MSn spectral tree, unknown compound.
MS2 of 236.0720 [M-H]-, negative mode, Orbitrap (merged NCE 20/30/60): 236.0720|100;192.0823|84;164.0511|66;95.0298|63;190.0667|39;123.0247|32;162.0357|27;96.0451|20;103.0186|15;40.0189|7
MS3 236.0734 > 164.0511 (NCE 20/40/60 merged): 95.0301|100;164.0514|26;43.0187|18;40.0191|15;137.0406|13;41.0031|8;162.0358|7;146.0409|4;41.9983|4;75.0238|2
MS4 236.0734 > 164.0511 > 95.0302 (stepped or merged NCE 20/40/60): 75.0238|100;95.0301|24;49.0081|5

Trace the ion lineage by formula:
C12H11FNO3- -(FH5O3)-> C12H6N-
- Which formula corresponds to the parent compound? C12H12FNO3
- Structure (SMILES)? O=C(O)C1CCCN1C(=O)c1ccc(F)cc1
